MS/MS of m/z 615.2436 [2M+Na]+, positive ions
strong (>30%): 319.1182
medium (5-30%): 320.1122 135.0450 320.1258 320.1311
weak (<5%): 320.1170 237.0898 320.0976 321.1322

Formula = C16H16N4O2
Precursor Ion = C32H32N8NaO4+
Fragments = 135.0450 C8H7O2+
Groups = amide; methoxy; benzene ring; pyridine
Smiles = c1ccn2c(CN(C)C(=O)c3ccc(OC)cc3)nnc2c1
Instrument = Bruker timsTOF Pro 2
Collision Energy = 60 eV
Ccs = 247.3
